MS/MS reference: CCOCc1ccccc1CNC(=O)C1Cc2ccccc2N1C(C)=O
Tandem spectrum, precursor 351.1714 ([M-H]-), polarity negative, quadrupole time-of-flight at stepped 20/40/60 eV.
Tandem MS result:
{"ms2": [[116.051, 42.0], [144.046, 8.2], [161.072, 8.5], [309.161, 100.0], [351.170, 2.6]]}
